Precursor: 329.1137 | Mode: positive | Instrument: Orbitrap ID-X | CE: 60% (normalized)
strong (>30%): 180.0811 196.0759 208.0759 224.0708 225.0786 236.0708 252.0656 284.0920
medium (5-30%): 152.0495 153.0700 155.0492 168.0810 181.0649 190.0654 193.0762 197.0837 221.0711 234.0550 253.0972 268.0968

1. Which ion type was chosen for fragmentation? [M+H-H2O]+
2. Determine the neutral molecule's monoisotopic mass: 346.1165
3. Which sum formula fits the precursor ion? C17H17N2O5+
4. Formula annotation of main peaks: 284.0920 C16H14NO4+; 252.0656 C15H10NO3+; 236.0708 C15H10NO2+; 225.0786 C14H11NO2+; 224.0708 C14H10NO2+
5. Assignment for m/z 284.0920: C16H14NO4+
6. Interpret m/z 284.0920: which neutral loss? CH3NO
7. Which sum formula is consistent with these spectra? C17H18N2O6
8. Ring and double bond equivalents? 10
9. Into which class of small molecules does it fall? Organoheterocyclic compounds > Pyridines and derivatives > Hydropyridines
10. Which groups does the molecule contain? ester, methoxy, nitro, benzene ring
11. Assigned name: nifedipine
12. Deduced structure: COC(=O)C1=C(C)NC(C)=C(C(=O)OC)C1c1ccccc1[N+](=O)[O-]
